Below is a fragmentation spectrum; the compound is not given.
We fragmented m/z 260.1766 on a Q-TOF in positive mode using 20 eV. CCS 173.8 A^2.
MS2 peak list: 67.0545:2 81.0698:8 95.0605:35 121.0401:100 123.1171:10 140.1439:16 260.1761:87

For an [M+H]+ ion, the uncharged species has mass 260.1766 - 1.0073 = 259.1693 Da.
7 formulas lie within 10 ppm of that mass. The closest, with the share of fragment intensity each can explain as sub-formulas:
C12H22FN3O2 -1.1 ppm, 41%
C15H21N3O +3.3 ppm, 100%
C12H25N3OS -9.7 ppm, 41%
Formula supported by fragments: C15H21N3O, +3.3 ppm, RDBE 7.
Top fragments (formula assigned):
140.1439 C9H18N+, loss of C6H4N2O
123.1171 C9H15+, loss of C6H7N3O
121.0401 C6H5N2O+, loss of C9H17N
95.0605 C5H7N2+, loss of C10H15NO
81.0698 C6H9+, loss of C9H13N3O
What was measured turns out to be O=C(Nc1cccnc1)NC1CCCC(C2CC2)C1, i.e. C15H21N3O.
